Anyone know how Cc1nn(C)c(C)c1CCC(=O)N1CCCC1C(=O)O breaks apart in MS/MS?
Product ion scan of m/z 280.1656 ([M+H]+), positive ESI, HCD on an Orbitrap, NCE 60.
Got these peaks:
55.0176 (2);
56.0493 (7);
70.0648 (8);
111.0913 (4);
123.0913 (100)
